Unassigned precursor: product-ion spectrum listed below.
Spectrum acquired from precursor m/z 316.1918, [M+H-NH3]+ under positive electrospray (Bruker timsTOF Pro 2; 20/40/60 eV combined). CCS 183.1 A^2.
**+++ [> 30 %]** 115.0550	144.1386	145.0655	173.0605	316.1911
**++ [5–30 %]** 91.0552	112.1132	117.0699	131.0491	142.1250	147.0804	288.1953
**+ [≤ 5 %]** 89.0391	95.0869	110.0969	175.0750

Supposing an [M+H-NH3]+ ion, M works out to 316.1918 + 16.0193 = 332.2111 Da.
19 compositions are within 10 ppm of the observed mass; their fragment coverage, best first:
C19H28N2O3 +3.3 ppm, 98%
C17H25FN6 -4.2 ppm, 72%
C12H28N8OS +1.2 ppm, 53%
C14H29ClN6O +5.8 ppm, 47%
For C19H28N2O3, m/z 173.0605 corresponds to C11H9O2+; C17H25FN6 offers no such fragment.
Since C19H28N2O3 explains more fragment intensity than any rival, it was chosen (+3.3 ppm, RDBE 7).
Explaining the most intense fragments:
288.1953 C18H26NO2+, loss of carbon monoxide (CO)
173.0605 C11H9O2+, loss of C8H17NO
147.0804 C10H11O+, loss of C9H15NO2
145.0655 C10H9O+, loss of C9H17NO2
144.1386 C8H18NO+, loss of C11H8O2
115.0550 C9H7+, loss of C10H19NO3
112.1132 C7H14N+, loss of C12H12O3
Bond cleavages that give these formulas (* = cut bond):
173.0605 *C(=O)C1(*)CCc2c(OC)cccc21
147.0804 *C1(*)CCc2c(OC)cccc21
145.0655 *C1(*)CCc2c(OC)cccc21
144.1386 *N1CCC(CCOC)CC1
Everything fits O(C)CCC1CCN(C(=O)C2(N)CCc3c(OC)cccc32)CC1, a C19H28N2O3 molecule.
